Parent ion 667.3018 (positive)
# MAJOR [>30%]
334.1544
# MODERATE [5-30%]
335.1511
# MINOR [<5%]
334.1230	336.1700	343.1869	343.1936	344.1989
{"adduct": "[2M+H]+", "formula": "C20H19N3O2", "instrument": "Bruker timsTOF Pro 2", "collision_energy": "20 eV", "ccs": "259.0"}
